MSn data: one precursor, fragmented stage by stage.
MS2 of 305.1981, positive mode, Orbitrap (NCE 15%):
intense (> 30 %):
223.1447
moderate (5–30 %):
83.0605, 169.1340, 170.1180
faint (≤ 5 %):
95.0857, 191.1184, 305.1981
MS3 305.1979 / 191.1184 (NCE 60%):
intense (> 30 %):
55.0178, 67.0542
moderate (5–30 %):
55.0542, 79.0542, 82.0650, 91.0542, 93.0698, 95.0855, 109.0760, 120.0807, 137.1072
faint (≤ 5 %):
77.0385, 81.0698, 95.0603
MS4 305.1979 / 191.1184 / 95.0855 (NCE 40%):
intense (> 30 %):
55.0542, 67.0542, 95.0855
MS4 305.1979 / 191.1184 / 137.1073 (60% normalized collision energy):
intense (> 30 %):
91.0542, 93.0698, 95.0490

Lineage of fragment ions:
C16H25N4O2+, minus C5H10N2O gives C11H15N2O+, minus C4H4N2O gives C7H11+
C16H25N4O2+, minus C5H10N2O gives C11H15N2O+, minus C3H2O gives C8H13N2+
Question: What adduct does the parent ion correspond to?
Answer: [M+H]+
Question: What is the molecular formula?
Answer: C16H24N4O2
Question: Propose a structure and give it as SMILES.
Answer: COCC1(c2noc(CCn3cc(C)cn3)n2)CCCCC1
